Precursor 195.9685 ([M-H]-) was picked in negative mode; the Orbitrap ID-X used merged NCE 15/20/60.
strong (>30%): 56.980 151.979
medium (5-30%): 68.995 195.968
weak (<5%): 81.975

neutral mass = 196.9758
precursor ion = C5HF3NO2S-
fragments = 151.979 C4HF3NS-; 68.995 CF3-
neutral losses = CO2 (carbon dioxide) to 151.979
formula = C5H2F3NO2S
rdbe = 4
groups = carboxylic acid, thiazole, trifluoromethyl
smiles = O=C(O)c1csc(C(F)(F)F)n1
